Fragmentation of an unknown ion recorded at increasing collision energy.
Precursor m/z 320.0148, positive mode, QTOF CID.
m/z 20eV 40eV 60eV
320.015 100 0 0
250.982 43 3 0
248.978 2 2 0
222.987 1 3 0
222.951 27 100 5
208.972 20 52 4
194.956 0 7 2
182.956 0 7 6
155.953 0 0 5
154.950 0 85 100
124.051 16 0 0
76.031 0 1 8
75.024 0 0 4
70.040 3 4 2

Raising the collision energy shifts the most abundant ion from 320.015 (C12H11BrN5O+) to 154.950 (C6H4Br+).
{"adduct": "[M+H]+", "fragments": "250.982 C10H8BrN2O+; 222.951 C8H4BrN2O+; 208.972 C8H6BrN2+; 154.950 C6H4Br+", "formula": "C12H10BrN5O", "smiles": "Brc1cccc(-c2noc(CCn3cncn3)n2)c1"}
